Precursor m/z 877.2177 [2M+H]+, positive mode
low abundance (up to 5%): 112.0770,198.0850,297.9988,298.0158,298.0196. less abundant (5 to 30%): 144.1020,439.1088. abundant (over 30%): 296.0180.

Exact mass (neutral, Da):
438.1061
What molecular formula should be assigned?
C20H20F2N2O5S
Main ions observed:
144.1020 C7H14NO2+
Enter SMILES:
c1(NS(=O)(=O)c2ccc(F)c(F)c2)ccc(C(=O)N2CCC(C(=O)OC)CC2)cc1
MS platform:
Bruker timsTOF Pro 2
Which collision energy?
60 eV
CCS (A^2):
278.2
